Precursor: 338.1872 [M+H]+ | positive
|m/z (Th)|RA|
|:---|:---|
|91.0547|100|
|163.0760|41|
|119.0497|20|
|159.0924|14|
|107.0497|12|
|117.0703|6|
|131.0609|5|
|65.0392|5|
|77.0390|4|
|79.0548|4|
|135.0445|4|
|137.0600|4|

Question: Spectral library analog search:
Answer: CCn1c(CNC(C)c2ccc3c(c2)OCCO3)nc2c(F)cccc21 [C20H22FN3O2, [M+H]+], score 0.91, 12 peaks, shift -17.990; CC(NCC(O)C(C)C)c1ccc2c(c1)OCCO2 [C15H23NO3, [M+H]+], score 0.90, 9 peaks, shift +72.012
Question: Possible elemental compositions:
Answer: C13H23N9S (+0.6 ppm), C20H23N3O2 (+2.7 ppm), C18H22F3N3 (+9.9 ppm); 30 CHNOPSFCl formulas within 10 ppm
Question: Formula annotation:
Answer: C20H23N3O2
Question: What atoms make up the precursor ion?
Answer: C20H24N3O2+
Question: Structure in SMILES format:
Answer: CCn1c(CNC(C)c2ccc3c(c2)OCCO3)nc2ccccc21
Question: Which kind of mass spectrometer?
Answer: Bruker timsTOF Pro 2
Question: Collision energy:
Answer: 60 eV
Question: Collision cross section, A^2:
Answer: 173.1
